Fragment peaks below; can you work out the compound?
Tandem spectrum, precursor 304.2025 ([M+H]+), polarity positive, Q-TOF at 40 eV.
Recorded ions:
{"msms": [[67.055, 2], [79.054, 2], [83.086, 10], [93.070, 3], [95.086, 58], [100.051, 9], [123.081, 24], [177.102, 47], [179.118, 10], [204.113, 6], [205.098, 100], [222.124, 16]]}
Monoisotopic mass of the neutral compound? 303.1947. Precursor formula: C17H26N3O2+. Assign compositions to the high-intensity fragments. 222.124 C11H16N3O2+, 205.098 C11H13N2O2+, 179.118 C10H15N2O+, 177.102 C10H13N2O+, 123.081 C8H11O+, 100.051 C3H6N3O+, 95.086 C7H11+, 83.086 C6H11+. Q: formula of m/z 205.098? C11H13N2O2+. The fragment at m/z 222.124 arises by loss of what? C6H10. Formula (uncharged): C17H25N3O2. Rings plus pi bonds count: 7. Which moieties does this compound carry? amide. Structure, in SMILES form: O=C(Cc1noc(C2CC3CCC2C3)n1)NC1CCCCC1. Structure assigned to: 2-(5-{bicyclo[2.2.1]heptan-2-yl}-1,2,4-oxadiazol-3-yl)-N-cyclohexylacetamide.
